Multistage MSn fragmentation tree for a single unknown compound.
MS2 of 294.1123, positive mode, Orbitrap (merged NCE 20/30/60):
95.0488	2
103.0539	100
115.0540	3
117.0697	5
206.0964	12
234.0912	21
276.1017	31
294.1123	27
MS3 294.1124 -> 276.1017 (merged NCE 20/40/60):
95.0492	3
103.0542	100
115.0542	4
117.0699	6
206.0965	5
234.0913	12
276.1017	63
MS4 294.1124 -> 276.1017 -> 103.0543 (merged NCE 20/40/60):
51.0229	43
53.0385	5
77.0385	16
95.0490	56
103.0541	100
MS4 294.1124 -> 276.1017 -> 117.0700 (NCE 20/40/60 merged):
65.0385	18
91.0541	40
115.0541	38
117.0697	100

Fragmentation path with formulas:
C18H16NO3+ -(H2O)-> C18H14NO2+
1. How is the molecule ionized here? [M+H]+
2. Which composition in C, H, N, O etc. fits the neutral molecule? C18H15NO3
3. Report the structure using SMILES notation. O=C(O)CCc1nc(-c2ccccc2)c(-c2ccccc2)o1
4. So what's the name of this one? oxaprozin
